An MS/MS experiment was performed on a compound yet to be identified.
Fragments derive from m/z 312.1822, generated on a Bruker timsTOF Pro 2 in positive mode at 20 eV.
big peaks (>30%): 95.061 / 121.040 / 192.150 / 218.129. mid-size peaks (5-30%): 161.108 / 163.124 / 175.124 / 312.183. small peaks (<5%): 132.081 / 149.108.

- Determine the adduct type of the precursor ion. [M+H]+
- State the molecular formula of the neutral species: C17H21N5O
- Proposed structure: CN1CCC(CNC(=O)Nc2ccncc2)C1c1cccnc1
- Any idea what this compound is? 3-{[(2R,3S)-1-methyl-2-(pyridin-3-yl)pyrrolidin-3-yl]methyl}-1-(pyridin-4-yl)urea
